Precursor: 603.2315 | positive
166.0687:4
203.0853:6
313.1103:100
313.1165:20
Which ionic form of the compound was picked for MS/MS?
[2M+Na]+
Determine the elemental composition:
C14H18N4OS
2D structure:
Cc1cc(C(=O)NCCN2CCc3sccc3C2)[nH]n1
MS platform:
Bruker timsTOF Pro 2
Which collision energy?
stepped 20/40/60 eV
Collision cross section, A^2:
239.7
